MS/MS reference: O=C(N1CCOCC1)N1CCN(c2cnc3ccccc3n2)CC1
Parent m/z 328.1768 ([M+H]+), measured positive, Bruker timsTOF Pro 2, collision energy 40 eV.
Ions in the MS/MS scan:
m/e Relative
70.029 670
114.056 999
129.045 95
145.077 606
157.077 48
170.072 33
172.088 211
185.096 29
198.067 97
198.103 321
199.099 315
241.109 674
CCS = 172.8
